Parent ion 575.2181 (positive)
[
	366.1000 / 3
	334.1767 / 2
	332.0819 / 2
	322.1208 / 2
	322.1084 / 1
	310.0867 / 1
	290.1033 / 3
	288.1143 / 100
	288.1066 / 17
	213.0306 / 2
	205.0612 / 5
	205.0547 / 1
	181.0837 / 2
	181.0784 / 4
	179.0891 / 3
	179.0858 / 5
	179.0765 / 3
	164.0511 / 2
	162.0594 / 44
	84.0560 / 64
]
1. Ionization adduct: [2M+H]+
2. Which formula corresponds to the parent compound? C10H17N5O3S
3. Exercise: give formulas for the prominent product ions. 162.0594 C6H12NO2S+; 84.0560 C3H6N3+
4. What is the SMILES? CS(=O)(=O)N1CCC(NC(=O)Nc2cn[nH]c2)CC1
5. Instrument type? Bruker timsTOF Pro 2
6. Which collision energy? stepped 20/40/60 eV
7. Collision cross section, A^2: 236.5
